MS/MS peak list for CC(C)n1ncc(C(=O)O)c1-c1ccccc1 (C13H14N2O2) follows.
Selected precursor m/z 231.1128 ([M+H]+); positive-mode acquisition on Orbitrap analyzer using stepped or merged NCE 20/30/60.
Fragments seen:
41.038 22 C3H5+
77.038 22 C6H5+
95.049 71
115.054 35
116.049 128
128.049 22 C9H6N+
130.028 31
144.044 282
171.055 999 C10H7N2O+
189.066 601 C10H9N2O2+
213.102 32 C13H13N2O+
231.113 138 C13H15N2O2+
